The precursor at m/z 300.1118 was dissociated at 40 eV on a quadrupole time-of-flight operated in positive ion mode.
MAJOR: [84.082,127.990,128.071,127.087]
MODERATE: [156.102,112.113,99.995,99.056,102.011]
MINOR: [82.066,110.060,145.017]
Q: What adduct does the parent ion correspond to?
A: [M+H]+
Q: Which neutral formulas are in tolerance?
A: C10H21NO7S (+2.2 ppm), C13H18ClN3O3 (+2.9 ppm), C13H18ClF4N (-6.2 ppm); 33 CHNOPSFCl formulas within 10 ppm
Q: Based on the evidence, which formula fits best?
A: C13H18ClN3O3
Q: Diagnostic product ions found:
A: 84.082 = tetrahydropyridinium (piperidine type)
Q: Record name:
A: ethyl 4-(4-chloro-1H-pyrrole-2-amido)piperidine-1-carboxylate
Q: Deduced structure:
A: CCOC(=O)N1CCC(NC(=O)c2cc(Cl)c[nH]2)CC1
